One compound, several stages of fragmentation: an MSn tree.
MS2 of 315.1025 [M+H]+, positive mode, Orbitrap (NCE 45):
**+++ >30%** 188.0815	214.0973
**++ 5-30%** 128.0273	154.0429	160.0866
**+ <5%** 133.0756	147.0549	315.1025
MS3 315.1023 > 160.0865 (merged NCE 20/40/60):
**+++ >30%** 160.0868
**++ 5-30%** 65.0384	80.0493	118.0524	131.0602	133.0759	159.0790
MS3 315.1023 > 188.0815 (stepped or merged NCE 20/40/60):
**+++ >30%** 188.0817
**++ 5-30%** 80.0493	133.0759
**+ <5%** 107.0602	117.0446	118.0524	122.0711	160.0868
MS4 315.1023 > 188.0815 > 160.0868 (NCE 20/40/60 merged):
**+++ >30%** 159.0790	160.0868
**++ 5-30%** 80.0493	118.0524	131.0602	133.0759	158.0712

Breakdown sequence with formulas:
C14H15N6OS+ -(C5H5N3OS)-> C9H10N3+
C14H15N6OS+ -(C4H5N3S)-> C10H10N3O+ -(CO)-> C9H10N3+
Question: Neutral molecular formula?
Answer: C14H14N6OS
Question: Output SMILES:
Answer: c1coc(-c2ccc(N3CCN(c4nncs4)CC3)nn2)c1
